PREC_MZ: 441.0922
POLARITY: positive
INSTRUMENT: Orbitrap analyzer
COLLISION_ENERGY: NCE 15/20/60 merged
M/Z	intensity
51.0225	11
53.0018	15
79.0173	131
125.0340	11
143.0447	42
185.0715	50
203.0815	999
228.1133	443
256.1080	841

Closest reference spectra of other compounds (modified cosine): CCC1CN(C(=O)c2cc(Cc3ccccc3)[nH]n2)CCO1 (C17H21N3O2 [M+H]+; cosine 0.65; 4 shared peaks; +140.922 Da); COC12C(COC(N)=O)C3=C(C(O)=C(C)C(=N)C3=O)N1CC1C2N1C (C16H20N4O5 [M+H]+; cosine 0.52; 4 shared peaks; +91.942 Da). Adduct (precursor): [M+H]+. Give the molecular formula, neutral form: C21H21BrN4O2. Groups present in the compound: amide; benzene ring; pyrazole; aryl bromide. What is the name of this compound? 2-[1-(3-benzyl-1H-pyrazol-5-yl)-N-methylformamido]-N-(4-bromo-2-methylphenyl)acetamide. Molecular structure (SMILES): Cc1cc(Br)ccc1NC(=O)CN(C)C(=O)c1cc(Cc2ccccc2)[nH]n1.
